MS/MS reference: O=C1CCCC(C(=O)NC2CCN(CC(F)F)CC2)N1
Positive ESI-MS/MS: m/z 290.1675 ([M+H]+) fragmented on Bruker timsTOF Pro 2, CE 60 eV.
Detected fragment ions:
strong: 98.061 [C5H8NO+]; 92.031 [C3H4F2N+]; 120.062 [C5H8F2N+]; 94.046 [C3H6F2N+]; 148.094 [C7H12F2N+]; 74.041 [C3H5FN+]; 70.066 [C4H8N+]
medium: 146.078 [C7H10F2N+]; 65.020 [C2H3F2+]; 82.065 [C5H8N+]; 67.055 [C5H7+]
weak: 80.049 [C5H6N+]
